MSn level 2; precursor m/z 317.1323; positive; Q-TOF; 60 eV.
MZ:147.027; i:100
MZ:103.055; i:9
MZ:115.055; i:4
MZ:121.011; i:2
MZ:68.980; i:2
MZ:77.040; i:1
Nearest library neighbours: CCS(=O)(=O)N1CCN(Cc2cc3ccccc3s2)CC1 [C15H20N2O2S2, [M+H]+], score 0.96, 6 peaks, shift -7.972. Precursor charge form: [M+H]+. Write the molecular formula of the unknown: C17H20N2O2S. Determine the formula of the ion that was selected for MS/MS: C17H21N2O2S+. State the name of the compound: N-[(1-benzothiophen-3-yl)methyl]-N,1-dimethyl-2-oxopiperidine-3-carboxamide. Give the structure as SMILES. CN1CCCC(C(=O)N(C)Cc2csc3ccccc23)C1=O.
